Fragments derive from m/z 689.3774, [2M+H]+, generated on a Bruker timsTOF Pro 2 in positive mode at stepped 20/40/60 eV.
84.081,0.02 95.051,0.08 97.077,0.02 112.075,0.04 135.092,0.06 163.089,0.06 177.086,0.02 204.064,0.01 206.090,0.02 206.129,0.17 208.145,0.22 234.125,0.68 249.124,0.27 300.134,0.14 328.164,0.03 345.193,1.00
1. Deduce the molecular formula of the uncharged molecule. C18H24N4O3
2. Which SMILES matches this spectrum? CCN1C(=O)CC(C(=O)NCc2occc2C)C1c1cnn(C)c1C
3. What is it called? (2S,3S)-2-(1,5-dimethyl-1H-pyrazol-4-yl)-1-ethyl-N-[(3-methylfuran-2-yl)methyl]-5-oxopyrrolidine-3-carboxamide
